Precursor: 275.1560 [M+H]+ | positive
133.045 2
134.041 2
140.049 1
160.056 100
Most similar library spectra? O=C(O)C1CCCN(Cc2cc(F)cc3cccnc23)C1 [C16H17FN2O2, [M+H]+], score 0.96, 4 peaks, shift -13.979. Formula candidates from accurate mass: C16H19FN2O (+2.1 ppm), C16H22N2S (-6.0 ppm), C10H21F3N2O3 (-6.2 ppm), C11H19F5N2 (+6.9 ppm), C11H22N4O2S (+8.7 ppm); 15 CHNOPSFCl formulas within 10 ppm. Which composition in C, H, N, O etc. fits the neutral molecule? C16H19FN2O. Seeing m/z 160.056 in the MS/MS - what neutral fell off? C6H13NO. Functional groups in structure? alcohol, tertiary amine, benzene ring, pyridine, piperidine, aryl fluoride. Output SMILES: OCC1CCN(Cc2ccc(F)c3cccnc23)CC1. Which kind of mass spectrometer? Bruker timsTOF Pro 2. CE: 40 eV. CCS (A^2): 160.0.
